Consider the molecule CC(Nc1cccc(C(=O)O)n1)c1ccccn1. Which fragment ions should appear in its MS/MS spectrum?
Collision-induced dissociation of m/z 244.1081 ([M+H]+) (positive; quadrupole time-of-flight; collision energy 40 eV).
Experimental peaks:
Large: 106.0657. Medium: 78.0341; 93.0453. Small: 77.0394; 79.0545; 121.0402; 171.0919.
